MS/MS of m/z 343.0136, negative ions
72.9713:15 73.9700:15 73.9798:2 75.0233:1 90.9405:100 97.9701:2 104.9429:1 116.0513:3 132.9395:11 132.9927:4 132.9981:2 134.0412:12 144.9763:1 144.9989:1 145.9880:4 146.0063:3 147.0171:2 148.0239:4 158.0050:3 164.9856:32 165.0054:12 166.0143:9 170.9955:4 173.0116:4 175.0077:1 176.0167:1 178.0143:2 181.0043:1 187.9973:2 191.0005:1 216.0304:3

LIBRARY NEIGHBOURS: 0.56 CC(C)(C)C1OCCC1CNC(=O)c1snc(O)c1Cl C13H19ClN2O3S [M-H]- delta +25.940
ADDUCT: [M-H]-
FORMULA: C11H12ClF3N2O3S
FRAGMENTS: 132.9395 C3ClNOS-
RDBE: 5
SMILES: O=C(NC(CC1CCCO1)C(F)(F)F)c1snc(O)c1Cl
INSTRUMENT: Bruker timsTOF Pro 2
COLLISION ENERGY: 60 eV
CCS: 182.7
